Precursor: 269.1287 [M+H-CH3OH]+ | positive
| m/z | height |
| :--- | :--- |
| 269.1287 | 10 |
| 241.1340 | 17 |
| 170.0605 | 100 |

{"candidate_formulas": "C17H20N2O3 (+0.8 ppm), C11H22F2N2O5 (-6.8 ppm), C12H26FO5P (-8.5 ppm); 33 CHNOPSFCl formulas within 10 ppm", "formula": "C17H20N2O3", "fragments": "241.1340 C15H17N2O+, 170.0605 C11H8NO+", "smiles": "O=C(c1cccc2ccc(C)nc12)N(C)C(C)(C)C(=O)OC", "instrument": "Bruker timsTOF Pro 2", "collision_energy": "20 eV", "ccs": "157.5"}
